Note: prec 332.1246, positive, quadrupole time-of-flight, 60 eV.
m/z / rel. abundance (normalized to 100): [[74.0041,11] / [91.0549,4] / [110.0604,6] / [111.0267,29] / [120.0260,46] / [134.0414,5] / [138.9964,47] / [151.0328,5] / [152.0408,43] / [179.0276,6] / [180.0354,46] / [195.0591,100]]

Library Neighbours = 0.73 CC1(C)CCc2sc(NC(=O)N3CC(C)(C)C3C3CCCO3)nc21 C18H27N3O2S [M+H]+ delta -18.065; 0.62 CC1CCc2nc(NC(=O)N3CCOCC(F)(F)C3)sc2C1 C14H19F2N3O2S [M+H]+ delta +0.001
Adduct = [M+H]+
Candidate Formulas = C14H19F2N3O2S (+2.2 ppm), C12H21F3NO4P (+3.9 ppm), C11H17F4N3O4 (+5.5 ppm), C16H20ClF2NO2 (+6.8 ppm), C11H21Cl2F2N5 (+9.4 ppm); 57 CHNOPSFCl formulas within 10 ppm
Formula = C14H19F2N3O2S
Precursor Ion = C14H20F2N3O2S+
Fragments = 195.0591 C9H11N2OS+; 179.0276 C8H7N2OS+; 152.0408 C7H8N2S+; 151.0328 C7H7N2S+; 138.9964 C5H3N2OS+; 134.0414 C5H6F2NO+; 120.0260 C4H4F2NO+; 91.0549 C4H8FO+
Smiles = c12nc(NC(=O)N3CCOCC(F)(F)C3)sc1CCC2(C)C
Name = N-{4,4-dimethyl-4H,5H,6H-cyclopenta[d][1,3]thiazol-2-yl}-6,6-difluoro-1,4-oxazepane-4-carboxamide
